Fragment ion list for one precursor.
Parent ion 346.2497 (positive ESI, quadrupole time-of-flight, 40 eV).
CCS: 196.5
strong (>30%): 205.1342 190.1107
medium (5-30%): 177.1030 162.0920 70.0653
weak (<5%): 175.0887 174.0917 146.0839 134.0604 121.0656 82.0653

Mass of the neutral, [M+H]+ basis: 346.2497 - 1.0073 = 345.2424 Da
The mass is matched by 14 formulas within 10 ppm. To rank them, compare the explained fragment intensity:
C20H31N3O2 +2.3 ppm, 99%
C15H32ClN7 +4.8 ppm, 98%
C13H28FN9O +6.8 ppm, 43%
C19H36ClNO2 -3.0 ppm, 11%
C20H31N3O2 is favoured by the fragmentation data (+2.3 ppm; RDBE 7).
Which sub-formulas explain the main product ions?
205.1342 C12H17N2O+, loss of C8H15NO
190.1107 C11H14N2O+, loss of C9H18NO
177.1030 C10H13N2O+, loss of C10H19NO
162.0920 C10H12NO+, loss of C10H20N2O
70.0653 C4H8N+, loss of C16H24N2O2
So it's COc1ccccc1N1CCN(CCC(=O)NC2CCCCC2)CC1, which fits C20H31N3O2.
